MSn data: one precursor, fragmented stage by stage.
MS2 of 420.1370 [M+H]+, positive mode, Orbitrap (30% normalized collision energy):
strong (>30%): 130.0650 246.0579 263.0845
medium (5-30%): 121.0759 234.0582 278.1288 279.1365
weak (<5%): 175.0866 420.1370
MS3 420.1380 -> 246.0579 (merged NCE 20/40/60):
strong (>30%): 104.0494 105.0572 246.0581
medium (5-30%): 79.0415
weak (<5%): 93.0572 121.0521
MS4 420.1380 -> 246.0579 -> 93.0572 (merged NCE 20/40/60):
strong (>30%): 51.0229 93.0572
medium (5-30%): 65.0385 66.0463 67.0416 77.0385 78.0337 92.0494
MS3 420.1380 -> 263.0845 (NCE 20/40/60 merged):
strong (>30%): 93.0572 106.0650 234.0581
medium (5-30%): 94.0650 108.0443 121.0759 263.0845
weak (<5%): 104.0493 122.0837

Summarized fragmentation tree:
C23H22N3O3S+ -(C10H10N2O)-> C13H12NO2S+ -(C7H5O2S)-> C6H7N+
C23H22N3O3S+ -(C10H7NO)-> C13H15N2O2S+
Q: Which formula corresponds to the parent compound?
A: C23H21N3O3S
Q: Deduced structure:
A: O=C(Cc1c[nH]c2ccccc12)NCC(c1cccnc1)S(=O)(=O)c1ccccc1
